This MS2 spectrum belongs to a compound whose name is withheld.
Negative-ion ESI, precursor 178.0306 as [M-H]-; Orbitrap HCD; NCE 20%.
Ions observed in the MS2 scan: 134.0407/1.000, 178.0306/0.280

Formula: C9H6FNO2
Inferred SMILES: O=C(O)c1c[nH]c2cccc(F)c12
Identified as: 4-FLUORO-1H-INDOLE-3-CARBOXYLIC ACID
